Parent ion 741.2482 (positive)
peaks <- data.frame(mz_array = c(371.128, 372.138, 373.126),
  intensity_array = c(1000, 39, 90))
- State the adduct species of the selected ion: [2M+H]+
- Chemical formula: C17H18N6O2S
- State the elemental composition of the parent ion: C34H37N12O4S2+
- Determine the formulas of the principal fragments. 371.128 C17H19N6O2S+
- Instrument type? Bruker timsTOF Pro 2
- CE: 20 eV
- Collision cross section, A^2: 273.9
